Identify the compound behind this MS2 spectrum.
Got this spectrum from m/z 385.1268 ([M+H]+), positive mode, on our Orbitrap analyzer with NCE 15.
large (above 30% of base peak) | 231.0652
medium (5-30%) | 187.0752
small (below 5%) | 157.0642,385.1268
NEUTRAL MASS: 384.1209
PRECURSOR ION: C21H21O7+
FRAGMENTS: 231.0652 C13H11O4+, 187.0752 C12H11O2+, 157.0642 C11H9O+
FORMULA: C21H20O7
RDBE: 12
CLASS: Lignans, neolignans and related compounds / Lignan lactones
NP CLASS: Shikimates and Phenylpropanoids / Lignans / Arylnaphthalene and aryltetralin lignans
GROUPS: lactone, phenol, methoxy, benzene ring
SMILES: COc1cc(C2c3cc4c(cc3CC3COC(=O)C32)OCO4)cc(OC)c1O
NAME: 4'-Demethyldeoxypodophyllotoxin
